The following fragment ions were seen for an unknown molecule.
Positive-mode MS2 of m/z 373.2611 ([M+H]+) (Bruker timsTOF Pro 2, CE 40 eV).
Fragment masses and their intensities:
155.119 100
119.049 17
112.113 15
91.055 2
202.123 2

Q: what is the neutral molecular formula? C21H32N4O2. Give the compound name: 1-[1-(4-methylbenzoyl)piperidin-4-yl]-3-[(1-methylpiperidin-4-yl)methyl]urea. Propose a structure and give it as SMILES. Cc1ccc(C(=O)N2CCC(NC(=O)NCC3CCN(C)CC3)CC2)cc1.
